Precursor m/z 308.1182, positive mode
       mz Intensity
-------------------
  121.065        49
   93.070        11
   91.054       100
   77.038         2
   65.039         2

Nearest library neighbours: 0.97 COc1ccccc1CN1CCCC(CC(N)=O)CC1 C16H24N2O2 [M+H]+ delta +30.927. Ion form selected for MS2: [M+H]+. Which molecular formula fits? C13H17N5O2S. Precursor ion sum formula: C13H18N5O2S+. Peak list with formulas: 121.065 C8H9O+, 93.070 C7H9+, 91.054 C7H7+. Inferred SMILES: COc1ccccc1CN(C)C(=O)CSc1nnnn1C. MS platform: Bruker timsTOF Pro 2. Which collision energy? 40 eV. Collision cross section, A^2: 166.8.
